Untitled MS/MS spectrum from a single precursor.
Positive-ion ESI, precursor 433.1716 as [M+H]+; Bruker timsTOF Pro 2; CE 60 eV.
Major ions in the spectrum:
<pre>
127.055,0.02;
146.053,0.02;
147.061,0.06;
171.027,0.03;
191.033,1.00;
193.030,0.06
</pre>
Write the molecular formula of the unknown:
C21H25FN4O3S
Canonical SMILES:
c1cccc(-c2ccc(CN3CCN(C(=O)CNC(=O)CNC(C)=O)CC3)s2)c1F
Compound:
2-acetamido-N-[2-(4-{[5-(2-fluorophenyl)thiophen-2-yl]methyl}piperazin-1-yl)-2-oxoethyl]acetamide
